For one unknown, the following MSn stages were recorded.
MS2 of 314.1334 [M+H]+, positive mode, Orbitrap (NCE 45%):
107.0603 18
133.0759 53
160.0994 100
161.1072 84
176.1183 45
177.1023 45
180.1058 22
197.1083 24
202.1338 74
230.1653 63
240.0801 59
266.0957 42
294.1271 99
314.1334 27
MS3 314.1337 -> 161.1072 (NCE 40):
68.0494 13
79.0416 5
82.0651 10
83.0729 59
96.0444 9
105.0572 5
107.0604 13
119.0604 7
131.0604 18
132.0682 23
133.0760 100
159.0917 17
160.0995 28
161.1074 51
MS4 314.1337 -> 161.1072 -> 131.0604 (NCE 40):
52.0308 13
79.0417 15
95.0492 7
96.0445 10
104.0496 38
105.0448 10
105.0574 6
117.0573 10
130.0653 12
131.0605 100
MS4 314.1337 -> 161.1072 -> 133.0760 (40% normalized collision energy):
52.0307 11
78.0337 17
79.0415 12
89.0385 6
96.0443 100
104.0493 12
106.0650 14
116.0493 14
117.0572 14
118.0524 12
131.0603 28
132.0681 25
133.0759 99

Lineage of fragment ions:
C14H21FN3O2S+ -(C4H8FNO2S)-> C10H13N2+ -(C2H6)-> C8H7N2+
C14H21FN3O2S+ -(C4H8FNO2S)-> C10H13N2+ -(C2H4)-> C8H9N2+
1. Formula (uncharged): C14H20FN3O2S
2. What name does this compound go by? 2-(3-fluoropiperidin-1-yl)-4-(pyrrolidine-1-sulfonyl)pyridine
3. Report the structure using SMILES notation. O=S(=O)(c1ccnc(N2CCCC(F)C2)c1)N1CCCC1
